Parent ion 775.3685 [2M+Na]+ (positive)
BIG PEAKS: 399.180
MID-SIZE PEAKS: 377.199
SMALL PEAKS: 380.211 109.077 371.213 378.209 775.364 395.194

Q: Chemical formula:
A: C22H24N4O2
Q: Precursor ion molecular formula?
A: C44H48N8NaO4+
Q: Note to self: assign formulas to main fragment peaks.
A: 399.180 C22H24N4NaO2+
Q: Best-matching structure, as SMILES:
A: CC1C(c2ccccc2)c2ccccc2CCN1C(=O)Cn1ncn(C)c1=O
Q: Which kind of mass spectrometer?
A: Bruker timsTOF Pro 2
Q: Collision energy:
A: stepped 20/40/60 eV
Q: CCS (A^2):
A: 258.4
